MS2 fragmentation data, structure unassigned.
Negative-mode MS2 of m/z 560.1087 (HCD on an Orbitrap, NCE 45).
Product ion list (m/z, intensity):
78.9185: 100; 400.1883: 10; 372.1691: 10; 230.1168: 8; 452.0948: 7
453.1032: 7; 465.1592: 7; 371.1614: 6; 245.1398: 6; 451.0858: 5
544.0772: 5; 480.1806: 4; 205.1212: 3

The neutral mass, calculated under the [M-H]- assumption, is 560.1087 + 1.0073 = 561.1160 Da.
Allowing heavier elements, C23H28BrN7O3S fits at +0.4 ppm (RDBE 13).
Candidate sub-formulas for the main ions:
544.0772 C22H23BrN7O3S-, loss of CH4
480.1806 C23H26N7O3S-, loss of hydrogen bromide (BrH)
465.1592 C22H23N7O3S-, loss of CH4Br
453.1032 C21H22BrN6O-, loss of C2H5NO2S
78.9185 Br-, loss of C23H27N7O3S; bromide
Bond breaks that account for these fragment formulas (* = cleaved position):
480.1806 *c1cnc(Nc2ccc(N3CCN(C)CC3)cc2OC)nc1Nc1ccccc1S(=O)(=O)NC
Output: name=ALK inhibitor 1; formula=C23H28BrN7O3S; smiles=c1(Nc2ncc(Br)c(Nc3ccccc3S(=O)(=O)NC)n2)ccc(N2CCN(C)CC2)cc1OC
